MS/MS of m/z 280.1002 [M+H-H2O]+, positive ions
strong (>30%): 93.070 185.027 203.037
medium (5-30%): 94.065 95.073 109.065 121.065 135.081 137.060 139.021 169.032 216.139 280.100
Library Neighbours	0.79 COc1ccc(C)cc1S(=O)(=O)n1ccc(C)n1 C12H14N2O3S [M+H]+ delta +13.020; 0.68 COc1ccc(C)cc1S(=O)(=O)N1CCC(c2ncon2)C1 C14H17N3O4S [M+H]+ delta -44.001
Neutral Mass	297.1035
Formula	C14H19NO4S
Precursor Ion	C14H18NO3S+
Fragments	185.027 C8H9O3S+, 94.065 C6H8N+, 93.070 C7H9+
Smiles	COc1ccc(C)cc1S(=O)(=O)N1CC(O)(C2CC2)C1
Name	3-cyclopropyl-1-(2-methoxy-5-methylbenzenesulfonyl)azetidin-3-ol
Instrument	Orbitrap ID-X
Collision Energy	NCE 15%
